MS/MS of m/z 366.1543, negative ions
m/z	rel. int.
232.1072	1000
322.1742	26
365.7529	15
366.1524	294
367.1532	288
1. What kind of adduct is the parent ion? [M-H]-
2. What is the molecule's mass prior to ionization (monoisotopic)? 367.1620
3. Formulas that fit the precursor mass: C11H22FN7O6 (0.0 ppm), C17H20F3N5O (-1.1 ppm), C16H24F3NO5 (+2.5 ppm), C22H25NO2S (+2.7 ppm); 63 CHNOPSFCl formulas within 10 ppm
4. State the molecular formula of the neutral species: C17H20F3N5O
5. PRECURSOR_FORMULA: C17H19F3N5O-
6. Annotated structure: C(C1CCc2nc(C(F)(F)F)cn2C1)N(C)C(=O)Nc1cnccc1C
7. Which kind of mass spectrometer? Bruker timsTOF Pro 2
8. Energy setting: 20 eV
9. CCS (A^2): 197.1
